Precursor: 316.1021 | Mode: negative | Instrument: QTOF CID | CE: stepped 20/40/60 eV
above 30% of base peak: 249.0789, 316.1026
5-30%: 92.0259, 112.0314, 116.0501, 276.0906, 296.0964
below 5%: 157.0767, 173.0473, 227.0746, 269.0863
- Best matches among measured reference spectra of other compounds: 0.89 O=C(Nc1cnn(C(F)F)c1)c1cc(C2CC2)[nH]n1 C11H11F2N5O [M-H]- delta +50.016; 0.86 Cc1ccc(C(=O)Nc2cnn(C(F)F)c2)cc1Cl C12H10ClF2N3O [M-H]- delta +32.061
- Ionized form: [M-H]-
- Which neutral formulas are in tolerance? C15H13F2N5O (+1.8 ppm), C17H19NO3S (+2.6 ppm), C9H15F4N5O3 (-5.4 ppm), C11H20N5O2PS (+5.8 ppm); 48 CHNOPSFCl formulas within 10 ppm
- Which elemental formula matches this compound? C15H13F2N5O
- Main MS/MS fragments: 296.0964 C15H11FN5O-; 276.0906 C15H10N5O-; 269.0863 C14H10FN4O-; 249.0789 C14H9N4O-; 157.0767 C10H9N2-; 112.0314 C4H3FN3-; 92.0259 C4H2N3-
- What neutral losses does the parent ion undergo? FH (hydrogen fluoride) to 296.0964
- Annotated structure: Cc1nn(-c2ccccc2)cc1C(=O)Nc1cnn(C(F)F)c1
